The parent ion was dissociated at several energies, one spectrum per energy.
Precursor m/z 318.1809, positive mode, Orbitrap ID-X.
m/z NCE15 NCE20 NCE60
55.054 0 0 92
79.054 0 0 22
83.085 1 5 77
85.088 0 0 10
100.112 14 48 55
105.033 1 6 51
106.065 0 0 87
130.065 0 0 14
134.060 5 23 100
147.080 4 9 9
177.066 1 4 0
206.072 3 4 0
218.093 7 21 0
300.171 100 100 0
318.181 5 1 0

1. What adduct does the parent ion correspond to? [M+H]+
2. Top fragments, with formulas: 300.171 C17H22N3O2+, 218.093 C11H12N3O2+, 130.065 C9H8N+, 106.065 C7H8N+, 100.112 C6H14N+, 83.085 C6H11+, 79.054 C6H7+, 55.054 C4H7+
3. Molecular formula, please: C17H23N3O3
4. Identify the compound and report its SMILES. Cc1noc(-c2ccccc2)c1NC(=O)NC(C)(C)C(C)(C)O
5. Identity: 3-(3-hydroxy-2,3-dimethylbutan-2-yl)-1-(3-methyl-5-phenyl-1,2-oxazol-4-yl)urea
